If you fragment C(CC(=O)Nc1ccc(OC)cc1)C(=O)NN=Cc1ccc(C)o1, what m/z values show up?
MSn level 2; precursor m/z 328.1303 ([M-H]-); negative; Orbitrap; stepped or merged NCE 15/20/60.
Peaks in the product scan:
+++ [above 30% of base peak]	204.066
++ [5-30%]	81.045, 95.050, 107.037, 123.056, 134.024, 161.047
+ [below 5%]	189.042
